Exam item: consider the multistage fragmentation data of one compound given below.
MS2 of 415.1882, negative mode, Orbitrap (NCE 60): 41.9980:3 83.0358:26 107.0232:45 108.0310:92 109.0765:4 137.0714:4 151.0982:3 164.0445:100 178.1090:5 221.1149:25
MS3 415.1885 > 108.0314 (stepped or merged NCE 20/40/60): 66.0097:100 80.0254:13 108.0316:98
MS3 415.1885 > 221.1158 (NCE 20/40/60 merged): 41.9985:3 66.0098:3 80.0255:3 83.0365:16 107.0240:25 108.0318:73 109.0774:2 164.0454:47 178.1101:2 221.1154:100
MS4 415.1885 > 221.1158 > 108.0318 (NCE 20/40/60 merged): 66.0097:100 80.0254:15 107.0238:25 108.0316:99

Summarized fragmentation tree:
C23H23N6O2- -(C20H21NO2)-> C3H2N5-
C23H23N6O2- -(C14H10O)-> C9H13N6O- -(C6H11NO)-> C3H2N5-
adduct	[M-H]-
formula	C23H24N6O2
smiles	CC(C)CC(NC(=O)Cc1ccc(-c2ccccc2)cc1)c1nc(-c2ncn[nH]2)no1
